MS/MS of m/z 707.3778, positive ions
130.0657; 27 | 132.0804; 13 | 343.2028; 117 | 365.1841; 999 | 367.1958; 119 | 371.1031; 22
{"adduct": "[2M+Na]+", "formula": "C20H26N2O3", "fragments": "365.1841 C20H26N2NaO3+", "smiles": "c1cccc2ccn(CC(=O)N3CCC4(CC3)C(O)CC4OCC)c12", "name": "1-{1-ethoxy-3-hydroxy-7-azaspiro[3.5]nonan-7-yl}-2-(1H-indol-1-yl)ethan-1-one", "instrument": "Bruker timsTOF Pro 2", "collision_energy": "20/40/60 eV combined", "ccs": "268.2"}
